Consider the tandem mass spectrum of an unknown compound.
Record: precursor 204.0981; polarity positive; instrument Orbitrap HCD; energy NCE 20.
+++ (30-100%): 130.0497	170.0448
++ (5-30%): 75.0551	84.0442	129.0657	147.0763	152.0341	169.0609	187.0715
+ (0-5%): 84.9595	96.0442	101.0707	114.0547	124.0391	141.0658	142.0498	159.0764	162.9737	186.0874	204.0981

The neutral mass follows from [M+H]+ as 204.0981 - 1.0073 = 203.0908 Da.
C7H13N3O4 (+1.1 ppm, RDBE 3) is the single formula within the 5 ppm limit.
Fragment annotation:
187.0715 C7H11N2O4+, loss of ammonia (H3N)
170.0448 C7H8NO4+, loss of H6N2
147.0763 C5H11N2O3+, loss of C2H3NO
130.0497 C5H8NO3+, loss of C2H6N2O
75.0551 C2H7N2O+, loss of pyroglutamic acid (C5H7NO3)
Substructures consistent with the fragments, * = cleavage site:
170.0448 *CC(=O)NC(CCC(*)=O)C(=O)O
130.0497 *C(CCC(N)=O)C(=O)O
75.0551 *NC(=O)CN
State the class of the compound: Amino acids, peptides, and analogues
Identified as Glycyl-l-glutamine (C7H13N3O4); SMILES: NCC(=O)NC(CCC(N)=O)C(=O)O
